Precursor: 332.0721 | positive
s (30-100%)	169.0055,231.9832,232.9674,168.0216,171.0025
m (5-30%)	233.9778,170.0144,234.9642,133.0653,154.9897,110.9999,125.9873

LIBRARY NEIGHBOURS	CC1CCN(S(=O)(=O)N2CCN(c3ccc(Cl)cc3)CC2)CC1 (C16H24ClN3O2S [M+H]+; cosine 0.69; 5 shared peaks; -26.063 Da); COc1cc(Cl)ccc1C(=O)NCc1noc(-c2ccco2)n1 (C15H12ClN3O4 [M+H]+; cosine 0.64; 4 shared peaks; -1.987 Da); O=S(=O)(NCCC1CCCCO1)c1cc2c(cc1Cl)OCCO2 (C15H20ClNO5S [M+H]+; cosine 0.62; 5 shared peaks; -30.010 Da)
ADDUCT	[M+H]+
NEUTRAL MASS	331.0645
CANDIDATE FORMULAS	C14H18ClNO4S (+1.0 ppm), C11H20F2NO2PS2 (+2.1 ppm), C8H13F3N5O4P (-2.7 ppm), C10H17ClF2N3O3P (-4.8 ppm); 80 CHNOPSFCl formulas within 10 ppm
FORMULA	C14H18ClNO4S
PRECURSOR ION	C14H19ClNO4S+
FRAGMENTS	232.9674 C8H6ClO4S+, 231.9832 C8H7ClNO3S+, 169.0055 C8H6ClO2+, 154.9897 C7H4ClO2+, 110.9999 C6H4Cl+
GROUPS	ester, methoxy, sulfonamide, benzene ring, aryl chloride
SMILES	COC(=O)c1ccc(Cl)cc1S(=O)(=O)N(C)C1CCCC1
NAME	methyl 4-chloro-2-[cyclopentyl(methyl)sulfamoyl]benzoate
INSTRUMENT	Bruker timsTOF Pro 2
COLLISION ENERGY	40 eV
CCS	167.1
